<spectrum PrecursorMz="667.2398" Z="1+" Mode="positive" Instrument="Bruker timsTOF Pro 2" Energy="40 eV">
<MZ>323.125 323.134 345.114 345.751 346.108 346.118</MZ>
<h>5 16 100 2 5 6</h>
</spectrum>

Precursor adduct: [2M+Na]+. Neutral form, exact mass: 322.1241. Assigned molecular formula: C15H16F2N4O2.
